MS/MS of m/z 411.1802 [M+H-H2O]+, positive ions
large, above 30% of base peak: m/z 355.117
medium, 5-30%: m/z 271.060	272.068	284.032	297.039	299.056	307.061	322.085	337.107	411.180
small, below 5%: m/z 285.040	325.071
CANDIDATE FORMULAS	C24H28O7 (0.0 ppm), C25H29FO3S (+3.1 ppm), C25H24N4O3 (-3.2 ppm), C19H38Cl2N2S2 (-4.3 ppm); 74 CHNOPSFCl formulas within 5 ppm
FORMULA	C24H28O7
PRECURSOR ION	C24H27O6+
NEUTRAL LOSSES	C4H8 (butene) to 355.117
NP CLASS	Shikimates and Phenylpropanoids; Xanthones; Plant xanthones
GROUPS	phenol, alcohol, methoxy, benzene ring, prenyl
SMILES	c1(O)c(CCC(C)(C)O)c(O)cc2oc3cc(O)c(OC)c(CC=C(C)C)c3c(=O)c12
NAME	Cratoxylone
MAIN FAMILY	Clusiaceae
INSTRUMENT	Orbitrap ID-X
COLLISION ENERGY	merged NCE 20/30/60
